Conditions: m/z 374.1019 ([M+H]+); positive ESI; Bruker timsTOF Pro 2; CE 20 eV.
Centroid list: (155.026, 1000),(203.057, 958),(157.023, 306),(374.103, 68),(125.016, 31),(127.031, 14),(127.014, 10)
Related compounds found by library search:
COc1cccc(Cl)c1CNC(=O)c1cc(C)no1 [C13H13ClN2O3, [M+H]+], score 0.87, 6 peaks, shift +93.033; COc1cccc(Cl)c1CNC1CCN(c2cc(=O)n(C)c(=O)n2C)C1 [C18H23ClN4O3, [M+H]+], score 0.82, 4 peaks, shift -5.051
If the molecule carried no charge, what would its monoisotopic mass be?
373.0942
Possible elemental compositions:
C17H16ClN5O3 (+1.2 ppm), C12H25Cl2N5S2 (+4.8 ppm), C11H20F5NO5S (-9.7 ppm); 119 CHNOPSFCl formulas within 10 ppm
What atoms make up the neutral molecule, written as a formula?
C17H16ClN5O3
Calculated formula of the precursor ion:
C17H17ClN5O3+
Exercise: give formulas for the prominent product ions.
203.057 C9H7N4O2+; 155.026 C8H8ClO+; 125.016 C7H6Cl+
Identify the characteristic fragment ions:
125.016 = chlorobenzyl
Write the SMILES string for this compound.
COc1ccc(Cl)cc1CNC(=O)c1cnn(-c2ccc(=O)[nH]n2)c1C
